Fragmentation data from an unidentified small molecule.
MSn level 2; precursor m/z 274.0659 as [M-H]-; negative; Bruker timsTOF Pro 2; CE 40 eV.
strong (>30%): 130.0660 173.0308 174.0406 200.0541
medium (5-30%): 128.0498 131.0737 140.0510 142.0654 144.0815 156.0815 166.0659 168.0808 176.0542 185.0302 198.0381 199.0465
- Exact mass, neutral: 275.0728
- Which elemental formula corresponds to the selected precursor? C13H12N3O2S-
- Key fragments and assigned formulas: 156.0815 C11H10N-; 144.0815 C10H10N-; 140.0510 C10H6N-; 131.0737 C9H9N-; 130.0660 C9H8N-
- Loss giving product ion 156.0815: C2H2N2O2S
- Elemental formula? C13H13N3O2S
- SMILES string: O=C(O)c1cccc2c1CCCN2Cc1cnns1
